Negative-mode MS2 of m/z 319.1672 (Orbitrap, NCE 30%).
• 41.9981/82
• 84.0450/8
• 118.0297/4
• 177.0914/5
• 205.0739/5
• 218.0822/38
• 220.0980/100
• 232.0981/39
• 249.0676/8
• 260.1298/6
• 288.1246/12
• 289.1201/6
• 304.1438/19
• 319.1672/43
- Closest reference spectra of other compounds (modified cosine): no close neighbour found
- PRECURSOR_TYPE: [M-H]-
- Formula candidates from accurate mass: C10H21F5N6 (-1.0 ppm), C18H20N6 (-1.5 ppm), C17H24N2O4 (+2.7 ppm); 11 CHNOPSFCl formulas within 5 ppm
- Formula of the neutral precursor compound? C17H24N2O4
- What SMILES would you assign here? C(CNC(=O)c1cc(CC=C)c(OC)c(OC)c1)CC(=O)NC
